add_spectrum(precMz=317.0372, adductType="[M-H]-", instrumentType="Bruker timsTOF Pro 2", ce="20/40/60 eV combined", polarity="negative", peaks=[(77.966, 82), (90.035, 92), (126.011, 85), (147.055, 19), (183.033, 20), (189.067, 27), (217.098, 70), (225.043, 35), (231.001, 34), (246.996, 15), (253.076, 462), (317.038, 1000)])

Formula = C12H15ClN2O4S
Smiles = CC1(O)CCN(C(=O)c2ccc(S(N)(=O)=O)c(Cl)c2)C1
Name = 2-chloro-4-(3-hydroxy-3-methylpyrrolidine-1-carbonyl)benzene-1-sulfonamide
